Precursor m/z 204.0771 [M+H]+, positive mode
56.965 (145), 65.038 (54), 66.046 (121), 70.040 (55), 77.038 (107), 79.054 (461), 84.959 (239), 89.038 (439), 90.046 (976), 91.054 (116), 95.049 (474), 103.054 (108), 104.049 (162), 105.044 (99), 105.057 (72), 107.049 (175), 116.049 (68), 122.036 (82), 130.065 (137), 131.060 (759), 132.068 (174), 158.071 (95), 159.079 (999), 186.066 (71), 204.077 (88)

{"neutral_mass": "203.0695", "formula": "C10H9N3O2", "fragments": "159.079 C9H9N3+, 107.049 C7H7O+, 103.054 C8H7+, 91.054 C7H7+, 90.046 C7H6+, 89.038 C7H5+, 79.054 C6H7+, 77.038 C6H5+", "groups": "carboxylic acid, benzene ring", "smiles": "O=C(O)Cc1ccc(-n2cnnc2)cc1", "instrument": "Orbitrap ID-X", "collision_energy": "NCE 60%"}
